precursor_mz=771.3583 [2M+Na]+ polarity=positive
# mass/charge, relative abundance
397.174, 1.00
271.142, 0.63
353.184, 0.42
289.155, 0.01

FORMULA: C20H26N2O5
FRAGMENTS: 397.174 C20H26N2NaO5+, 353.184 C19H26N2NaO3+, 271.142 C14H20N2NaO2+
SMILES: CCOc1ccc(C(=O)N2CCC(NC(=O)C3(C(=O)O)CCC3)CC2)cc1
INSTRUMENT: Bruker timsTOF Pro 2
COLLISION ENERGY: 20/40/60 eV combined
CCS: 284.2
